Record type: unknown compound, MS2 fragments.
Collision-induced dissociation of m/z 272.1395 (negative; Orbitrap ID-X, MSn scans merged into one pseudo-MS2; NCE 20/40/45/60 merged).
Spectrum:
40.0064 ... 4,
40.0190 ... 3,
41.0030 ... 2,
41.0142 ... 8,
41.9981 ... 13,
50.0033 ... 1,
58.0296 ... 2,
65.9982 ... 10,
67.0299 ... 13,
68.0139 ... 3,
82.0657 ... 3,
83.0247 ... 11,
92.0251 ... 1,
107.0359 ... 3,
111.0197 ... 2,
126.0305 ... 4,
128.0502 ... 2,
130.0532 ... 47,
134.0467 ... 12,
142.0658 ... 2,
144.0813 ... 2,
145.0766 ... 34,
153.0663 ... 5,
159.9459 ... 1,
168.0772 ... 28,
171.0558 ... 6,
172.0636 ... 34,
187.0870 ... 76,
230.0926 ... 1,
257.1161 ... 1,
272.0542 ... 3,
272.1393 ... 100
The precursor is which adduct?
[M-H]-
Which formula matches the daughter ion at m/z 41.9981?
CNO-
What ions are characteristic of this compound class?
41.9981 = cyanate
What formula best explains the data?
C15H19N3O2
Which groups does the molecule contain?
benzene ring, pyrimidine
Structure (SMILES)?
CC(Nc1cc(=O)n(C(C)C)c(=O)[nH]1)c1ccccc1
Putative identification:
Mavacamten
